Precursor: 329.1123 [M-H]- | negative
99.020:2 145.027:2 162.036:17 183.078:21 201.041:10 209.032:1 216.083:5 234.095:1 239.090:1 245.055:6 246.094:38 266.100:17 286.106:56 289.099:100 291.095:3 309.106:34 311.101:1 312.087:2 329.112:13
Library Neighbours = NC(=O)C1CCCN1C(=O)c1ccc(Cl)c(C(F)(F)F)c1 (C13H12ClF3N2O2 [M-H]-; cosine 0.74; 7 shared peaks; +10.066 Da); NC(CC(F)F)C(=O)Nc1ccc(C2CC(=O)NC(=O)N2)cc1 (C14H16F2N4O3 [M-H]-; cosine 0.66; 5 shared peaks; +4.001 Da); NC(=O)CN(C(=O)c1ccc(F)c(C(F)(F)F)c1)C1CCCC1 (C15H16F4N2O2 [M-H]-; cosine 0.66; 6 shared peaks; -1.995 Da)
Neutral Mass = 330.1191
Formula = C15H17F3N2O3
Groups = amide; benzene ring; aryl fluoride
Smiles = NC(=O)CN(C(=O)c1ccc(F)c(C(F)F)c1)C1CCOCC1
Instrument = Bruker timsTOF Pro 2
Collision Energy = 20 eV
Ccs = 182.1
